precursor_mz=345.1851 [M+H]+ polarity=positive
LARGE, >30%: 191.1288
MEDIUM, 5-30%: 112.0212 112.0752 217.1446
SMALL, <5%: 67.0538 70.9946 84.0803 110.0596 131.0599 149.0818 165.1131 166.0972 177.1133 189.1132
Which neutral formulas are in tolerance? C9H28N8O2S2 (+0.5 ppm), C17H24N6S (-1.4 ppm), C18H30Cl2N2 (-2.3 ppm), C21H25FO3 (-2.8 ppm), C9H23ClF2N10 (+4.2 ppm); 24 CHNOPSFCl formulas within 5 ppm. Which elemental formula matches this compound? C17H24N6S. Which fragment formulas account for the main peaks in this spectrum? 217.1446 C12H17N4+; 191.1288 C10H15N4+; 112.0212 C5H6NS+. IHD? 9. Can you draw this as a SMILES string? Cc1nc(CN2CCN(c3nccc(N4CCCC4)n3)CC2)cs1. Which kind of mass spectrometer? Orbitrap ID-X. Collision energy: NCE 60%.
